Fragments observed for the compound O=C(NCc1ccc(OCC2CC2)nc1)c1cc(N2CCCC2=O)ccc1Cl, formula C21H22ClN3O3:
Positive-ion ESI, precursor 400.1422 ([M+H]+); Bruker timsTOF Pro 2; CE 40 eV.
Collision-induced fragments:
strong (>30%): 108.0449 222.0325
medium (5-30%): 162.0919 239.0590
weak (<5%): 80.0504 96.0450 194.0377
Ion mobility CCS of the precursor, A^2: 193.8
